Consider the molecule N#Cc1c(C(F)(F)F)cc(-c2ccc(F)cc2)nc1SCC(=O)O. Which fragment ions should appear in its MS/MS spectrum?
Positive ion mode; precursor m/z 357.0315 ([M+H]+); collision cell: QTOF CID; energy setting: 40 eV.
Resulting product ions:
strong (>30%): 311.026 [C14H7F4N2S+]
medium (5-30%): 242.031 [C13H7FN2S+] 252.044 265.038 [C13H5F4N2+] 267.054 [C13H7F4N2+] 278.047 291.020 [C14H6F3N2S+] 313.028
weak (<5%): 264.009 [C13H5F3NS+] 309.011 [C14H5F4N2S+]
